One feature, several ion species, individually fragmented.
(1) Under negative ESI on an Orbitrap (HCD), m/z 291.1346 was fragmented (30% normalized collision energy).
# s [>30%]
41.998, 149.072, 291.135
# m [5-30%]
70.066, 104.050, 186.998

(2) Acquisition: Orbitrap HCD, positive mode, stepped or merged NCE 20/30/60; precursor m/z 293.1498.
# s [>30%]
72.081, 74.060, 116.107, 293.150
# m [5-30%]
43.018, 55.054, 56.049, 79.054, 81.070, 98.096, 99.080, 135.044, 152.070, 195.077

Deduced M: 292.1419 from 291.1346 as [M-H]-, 292.1425 from 293.1498 as [M+H]+.
{"formula": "C15H20N2O4", "fragments": "from the [M-H]- precursor, 149.072 C8H9N2O-, 104.050 C7H6N-, 70.066 C4H8N-, 41.998 CNO-", "smiles": "CC1CC(NC(=O)NCc2cccc(C(=O)O)c2)C(C)O1"}
